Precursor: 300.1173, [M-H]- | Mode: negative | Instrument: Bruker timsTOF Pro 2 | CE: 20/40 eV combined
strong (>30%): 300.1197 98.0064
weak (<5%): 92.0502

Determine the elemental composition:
C16H19N3OS
Product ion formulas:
98.0064 C4H4NS-, 92.0502 C6H6N-
Canonical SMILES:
Cc1cncc(C(=O)NC2(c3nc(C)cs3)CCCC2)c1
What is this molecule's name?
5-methyl-N-[1-(4-methyl-1,3-thiazol-2-yl)cyclopentyl]pyridine-3-carboxamide
